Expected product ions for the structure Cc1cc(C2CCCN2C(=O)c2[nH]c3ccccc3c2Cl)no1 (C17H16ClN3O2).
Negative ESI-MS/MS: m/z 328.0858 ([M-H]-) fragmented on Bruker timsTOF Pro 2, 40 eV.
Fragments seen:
(82.029) 100 <C4H4NO-> / (109.045) 5 / (149.004) 18 <C8H4ClN-> / (150.012) 46 <C8H5ClN-> / (177.047) 13 / (245.048) 52 <C13H10ClN2O->
